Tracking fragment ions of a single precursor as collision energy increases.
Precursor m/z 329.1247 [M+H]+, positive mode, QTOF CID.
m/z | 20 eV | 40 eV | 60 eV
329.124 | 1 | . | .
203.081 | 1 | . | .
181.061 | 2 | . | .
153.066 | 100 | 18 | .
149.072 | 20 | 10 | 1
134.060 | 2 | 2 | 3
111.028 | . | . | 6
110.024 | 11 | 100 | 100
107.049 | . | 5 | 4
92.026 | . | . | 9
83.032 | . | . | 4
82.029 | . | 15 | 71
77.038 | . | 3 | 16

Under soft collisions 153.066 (C7H9N2O2+) leads; under hard collisions 110.024 (C5H4NO2+) leads.
Formula:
C16H16N4O4
Identify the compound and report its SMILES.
COc1cccc(-c2noc(C(C)NC(=O)c3cc(C)no3)n2)c1
So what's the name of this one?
N-{1-[3-(3-methoxyphenyl)-1,2,4-oxadiazol-5-yl]ethyl}-3-methyl-1,2-oxazole-5-carboxamide
